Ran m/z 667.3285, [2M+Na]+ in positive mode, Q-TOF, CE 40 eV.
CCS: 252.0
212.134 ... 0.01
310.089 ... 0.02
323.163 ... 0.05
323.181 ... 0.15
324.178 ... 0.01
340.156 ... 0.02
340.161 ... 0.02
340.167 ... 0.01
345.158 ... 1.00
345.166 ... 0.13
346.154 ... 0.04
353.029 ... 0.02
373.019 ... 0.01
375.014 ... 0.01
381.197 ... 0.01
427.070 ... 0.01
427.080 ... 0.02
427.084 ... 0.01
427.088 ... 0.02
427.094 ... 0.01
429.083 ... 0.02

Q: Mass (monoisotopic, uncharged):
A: 322.1693
Q: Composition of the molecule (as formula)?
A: C17H23FN2O3
